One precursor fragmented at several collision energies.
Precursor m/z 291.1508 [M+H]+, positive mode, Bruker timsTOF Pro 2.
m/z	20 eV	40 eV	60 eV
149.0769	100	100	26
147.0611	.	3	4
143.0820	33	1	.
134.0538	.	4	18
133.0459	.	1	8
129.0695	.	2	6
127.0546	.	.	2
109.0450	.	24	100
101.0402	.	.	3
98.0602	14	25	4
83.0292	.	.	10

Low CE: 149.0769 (C10H10F+) most intense. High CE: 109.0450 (C7H6F+) most intense.
formula	C16H19FN2O2
smiles	O=C1CCCC(C(=O)NC2CCCc3cc(F)ccc32)N1
name	(2R)-N-[(1R)-6-fluoro-1,2,3,4-tetrahydronaphthalen-1-yl]-6-oxopiperidine-2-carboxamide
